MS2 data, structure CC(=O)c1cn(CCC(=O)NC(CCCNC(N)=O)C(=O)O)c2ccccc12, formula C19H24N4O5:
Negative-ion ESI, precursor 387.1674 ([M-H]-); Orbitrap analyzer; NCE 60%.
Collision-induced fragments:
158.0598 100
116.0496 18
141.1022 15
131.0815 12
185.0917 5
41.9979 4
83.0606 4
70.0291 3
